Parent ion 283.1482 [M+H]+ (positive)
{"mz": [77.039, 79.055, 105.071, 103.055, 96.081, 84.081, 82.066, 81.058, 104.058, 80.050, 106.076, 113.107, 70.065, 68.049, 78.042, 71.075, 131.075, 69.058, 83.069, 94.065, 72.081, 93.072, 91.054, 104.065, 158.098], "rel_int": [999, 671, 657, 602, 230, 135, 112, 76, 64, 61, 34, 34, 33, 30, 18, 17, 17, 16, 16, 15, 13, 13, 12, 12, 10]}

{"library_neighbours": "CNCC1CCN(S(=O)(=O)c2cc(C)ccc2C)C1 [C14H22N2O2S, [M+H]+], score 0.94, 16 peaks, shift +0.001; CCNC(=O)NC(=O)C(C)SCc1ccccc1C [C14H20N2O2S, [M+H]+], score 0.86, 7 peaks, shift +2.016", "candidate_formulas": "C7H22N8S2 (+0.1 ppm), C9H17F3N6O (-2.4 ppm), C14H22N2O2S (+2.6 ppm); 21 CHNOPSFCl formulas within 10 ppm", "formula": "C14H22N2O2S", "precursor_ion": "C14H23N2O2S+", "smiles": "CCc1ccccc1S(=O)(=O)N1CC(CN(C)C)C1", "instrument": "Bruker timsTOF Pro 2", "collision_energy": "60 eV", "ccs": "164.7"}
